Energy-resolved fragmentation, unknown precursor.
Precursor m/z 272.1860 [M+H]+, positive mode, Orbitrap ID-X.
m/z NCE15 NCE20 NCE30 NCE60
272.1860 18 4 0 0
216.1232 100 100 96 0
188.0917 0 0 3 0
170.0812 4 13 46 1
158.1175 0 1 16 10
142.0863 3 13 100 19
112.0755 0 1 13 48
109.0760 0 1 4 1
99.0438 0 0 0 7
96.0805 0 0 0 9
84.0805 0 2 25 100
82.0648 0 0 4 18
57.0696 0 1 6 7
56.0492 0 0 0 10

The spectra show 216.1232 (C10H18NO4+) as the strongest signal at low energy, with 84.0805 (C5H10N+) taking its place at high energy.
1. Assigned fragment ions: 216.1232 C10H18NO4+, 170.0812 C8H12NO3+, 158.1175 C8H16NO2+, 142.0863 C7H12NO2+, 112.0755 C6H10NO+, 84.0805 C5H10N+, 82.0648 C5H8N+, 56.0492 C3H6N+
2. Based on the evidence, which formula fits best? C14H25NO4
3. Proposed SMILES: C(C)C(C)OCC(=O)N1CCC(C(=O)OCC)CC1
